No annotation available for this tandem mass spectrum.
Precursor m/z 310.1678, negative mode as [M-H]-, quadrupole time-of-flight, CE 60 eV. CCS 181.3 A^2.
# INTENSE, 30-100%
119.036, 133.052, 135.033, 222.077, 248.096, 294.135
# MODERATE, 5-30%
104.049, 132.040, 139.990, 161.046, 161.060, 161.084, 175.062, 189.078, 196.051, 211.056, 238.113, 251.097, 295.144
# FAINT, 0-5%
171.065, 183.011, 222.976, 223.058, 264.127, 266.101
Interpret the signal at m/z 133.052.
C6H5N4-
Which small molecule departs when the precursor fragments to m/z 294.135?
CH4
Formula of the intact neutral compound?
C17H21N5O
What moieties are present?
amide; aniline nitrogen; benzene ring; pyrrolidine; pyrimidine
Structural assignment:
CN(C)c1cccc(C(=O)Nc2cncnc2N2CCCC2)c1
Any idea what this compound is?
3-(dimethylamino)-N-[4-(pyrrolidin-1-yl)pyrimidin-5-yl]benzamide
